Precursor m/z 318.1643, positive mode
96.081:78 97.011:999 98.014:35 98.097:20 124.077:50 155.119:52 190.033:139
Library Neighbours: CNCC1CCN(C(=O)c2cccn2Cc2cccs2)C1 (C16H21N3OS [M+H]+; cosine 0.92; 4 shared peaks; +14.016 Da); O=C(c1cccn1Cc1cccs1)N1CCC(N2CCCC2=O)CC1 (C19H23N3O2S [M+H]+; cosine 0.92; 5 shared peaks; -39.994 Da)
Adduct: [M+H]+
Neutral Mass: 317.1562
Candidate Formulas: C14H21F6N (-2.5 ppm), C17H23N3OS (+2.6 ppm), C8H22F2N7O2P (+9.3 ppm); 31 CHNOPSFCl formulas within 10 ppm
Formula: C17H23N3OS
Rdbe: 8
Smiles: CNCC1CCCN(C(=O)c2cccn2Cc2cccs2)C1
Instrument: Bruker timsTOF Pro 2
Collision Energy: 40 eV
Ccs: 167.0
